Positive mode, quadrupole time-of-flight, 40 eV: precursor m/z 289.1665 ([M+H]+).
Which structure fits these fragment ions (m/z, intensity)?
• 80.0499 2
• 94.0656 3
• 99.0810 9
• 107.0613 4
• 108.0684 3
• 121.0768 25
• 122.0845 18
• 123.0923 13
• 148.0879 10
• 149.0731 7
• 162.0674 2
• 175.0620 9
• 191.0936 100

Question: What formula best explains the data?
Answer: C15H20N4O2
Question: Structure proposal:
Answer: o1nc(C2(OC)CCCC2)nc1-c1cncc(N(C)C)c1
